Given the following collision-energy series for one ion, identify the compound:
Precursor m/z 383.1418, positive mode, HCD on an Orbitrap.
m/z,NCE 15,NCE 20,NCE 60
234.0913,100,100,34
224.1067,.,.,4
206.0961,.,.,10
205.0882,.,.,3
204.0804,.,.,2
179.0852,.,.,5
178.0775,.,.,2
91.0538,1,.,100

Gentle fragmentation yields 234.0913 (C16H12NO+) as the main ion, while stronger fragmentation makes 91.0538 (C7H7+) the main ion.
Adduct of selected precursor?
[M+H]+
Top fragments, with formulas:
234.0913 C16H12NO+; 91.0538 C7H7+
So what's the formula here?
C21H22N2O3S
Give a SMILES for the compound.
CSCCC(NC(=O)c1ccc2ccn(Cc3ccccc3)c2c1)C(=O)O
